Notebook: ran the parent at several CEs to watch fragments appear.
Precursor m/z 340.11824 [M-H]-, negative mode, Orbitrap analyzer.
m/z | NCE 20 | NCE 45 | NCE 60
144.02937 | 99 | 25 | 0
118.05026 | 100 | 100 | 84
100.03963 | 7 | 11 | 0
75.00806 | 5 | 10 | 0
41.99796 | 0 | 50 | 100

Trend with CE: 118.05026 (C4H8NO3-) dominant early, 41.99796 (CNO-) dominant late.
FRAGMENTS: 144.02937 C5H6NO4-, 118.05026 C4H8NO3-, 100.03963 C4H6NO2-, 41.99796 CNO-
FORMULA: C19H19NO5
CLASS: Benzenoids / Fluorenes
NAME: Fmoc-O-methyl-D-Ser
SMILES: COCC(NC(=O)OCC1c2ccccc2-c2ccccc21)C(=O)O
